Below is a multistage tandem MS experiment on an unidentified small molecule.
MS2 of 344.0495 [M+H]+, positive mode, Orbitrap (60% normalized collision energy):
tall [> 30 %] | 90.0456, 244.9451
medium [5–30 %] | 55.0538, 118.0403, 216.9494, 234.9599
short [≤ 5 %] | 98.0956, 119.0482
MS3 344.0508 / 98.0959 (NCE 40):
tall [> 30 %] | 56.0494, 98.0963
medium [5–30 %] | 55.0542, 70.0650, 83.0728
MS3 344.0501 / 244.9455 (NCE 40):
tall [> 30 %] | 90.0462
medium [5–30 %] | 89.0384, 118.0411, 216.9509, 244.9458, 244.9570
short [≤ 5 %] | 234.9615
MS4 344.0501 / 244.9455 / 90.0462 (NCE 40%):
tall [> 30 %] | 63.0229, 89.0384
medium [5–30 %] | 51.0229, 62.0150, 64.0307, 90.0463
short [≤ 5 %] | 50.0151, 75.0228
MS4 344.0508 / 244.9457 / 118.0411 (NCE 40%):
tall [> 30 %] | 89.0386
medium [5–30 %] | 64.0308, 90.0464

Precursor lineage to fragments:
C14H19INO+, minus C8H7IO gives C6H12N+
C14H19INO+, minus C6H13N gives C8H6IO+, minus CIO gives C7H6+
C14H19INO+, minus C6H13N gives C8H6IO+, minus I gives C8H6O+
formula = C14H18INO
name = 1-(3-iodo-4-methylbenzoyl)azepane
smiles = Cc1ccc(C(=O)N2CCCCCC2)cc1I
